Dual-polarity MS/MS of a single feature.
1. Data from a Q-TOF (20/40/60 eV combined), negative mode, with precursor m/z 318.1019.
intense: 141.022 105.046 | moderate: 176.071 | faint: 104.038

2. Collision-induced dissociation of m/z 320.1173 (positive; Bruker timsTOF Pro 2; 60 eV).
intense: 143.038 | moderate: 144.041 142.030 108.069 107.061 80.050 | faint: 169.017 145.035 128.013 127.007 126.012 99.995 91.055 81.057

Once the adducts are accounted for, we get 319.1092 from 318.1019 as [M-H]-; 319.1100 from 320.1173 as [M+H]+.
FORMULA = C16H18ClN3O2
FRAGMENTS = from the [M+H]+ precursor, 143.038 C6H8ClN2+; 142.030 C9H4NO+; 127.007 C5H4ClN2+; 108.069 C6H8N2+; 107.061 C6H7N2+
SMILES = Cc1nccc(NC(=O)NC(CO)Cc2ccccc2)c1Cl
